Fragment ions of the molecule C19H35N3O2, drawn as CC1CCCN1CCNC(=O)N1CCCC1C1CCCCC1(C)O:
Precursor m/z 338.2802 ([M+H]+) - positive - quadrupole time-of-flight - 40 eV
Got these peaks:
70.065 [9%]
87.055 [2%]
99.055 [28%]
112.112 [3%]
114.055 [3%]
139.087 [9%]
155.118 [100%]
166.123 [3%]
184.170 [7%]
235.181 [8%]
253.192 [3%]
Ion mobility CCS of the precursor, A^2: 184.1
